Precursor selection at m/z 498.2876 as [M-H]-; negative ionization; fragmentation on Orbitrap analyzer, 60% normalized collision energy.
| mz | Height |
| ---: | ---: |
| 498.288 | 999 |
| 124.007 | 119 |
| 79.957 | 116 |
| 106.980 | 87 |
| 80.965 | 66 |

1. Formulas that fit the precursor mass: C27H46FNO2S2 (-1.0 ppm), C22H41N7O4S (+1.6 ppm), C20H44ClFN7O2P (-3.6 ppm), C26H45NO6S (-3.8 ppm); 50 CHNOPSFCl formulas within 5 ppm
2. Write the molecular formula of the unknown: C26H45NO6S
3. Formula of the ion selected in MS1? C26H44NO6S-
4. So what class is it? Lipids and lipid-like molecules > Steroids and steroid derivatives > Bile acids, alcohols and derivatives
5. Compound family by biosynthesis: Terpenoids / Steroids / Cholane steroids
6. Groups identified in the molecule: amide, alcohol, sulfonic acid, steroid-type tetracycle
7. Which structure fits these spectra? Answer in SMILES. C1CC2C3CCC4CC(O)CCC4(C)C3CC(O)C2(C)C1C(C)CCC(=O)NCCS(=O)(=O)O
8. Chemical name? Taurodeoxycholic acid
9. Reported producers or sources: Homo sapiens
